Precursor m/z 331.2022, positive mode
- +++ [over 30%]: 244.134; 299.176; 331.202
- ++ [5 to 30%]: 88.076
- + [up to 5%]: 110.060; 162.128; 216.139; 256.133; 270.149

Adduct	[M+H]+
Candidate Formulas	C14H29F3N2OS (-1.0 ppm), C19H26N2O3 (+1.8 ppm), C17H31O4P (-3.2 ppm); 26 CHNOPSFCl formulas within 10 ppm
Formula	C19H26N2O3
Groups	amide; lactam; methoxy; benzene ring; pyrrolidine
Name	4-(3-benzylpyrrolidine-1-carbonyl)-1-(2-methoxyethyl)pyrrolidin-2-one
Smiles	COCCN1CC(C(=O)N2CCC(Cc3ccccc3)C2)CC1=O
Instrument	Bruker timsTOF Pro 2
Collision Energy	20 eV
Ccs	182.3
